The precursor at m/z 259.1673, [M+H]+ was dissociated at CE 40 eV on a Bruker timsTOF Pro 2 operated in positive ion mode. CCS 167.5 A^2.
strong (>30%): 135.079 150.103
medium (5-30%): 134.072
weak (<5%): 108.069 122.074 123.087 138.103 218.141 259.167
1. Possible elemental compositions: C12H22F4O (-2.5 ppm), C13H18N6 (+2.8 ppm), C12H23ClN4 (-4.3 ppm), C7H20F2N6O2 (-6.0 ppm); 8 CHNOPSFCl formulas within 10 ppm
2. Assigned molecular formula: C13H18N6
3. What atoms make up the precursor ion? C13H19N6+
4. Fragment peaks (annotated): 150.103 C8H12N3+; 135.079 C7H9N3+; 134.072 C7H8N3+; 108.069 C6H8N2+
5. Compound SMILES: c1(C(C)C)cc(N2CC(c3n[nH]c(C)n3)C2)ncn1
6. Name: 4-[3-(5-methyl-1H-1,2,4-triazol-3-yl)azetidin-1-yl]-6-(propan-2-yl)pyrimidine
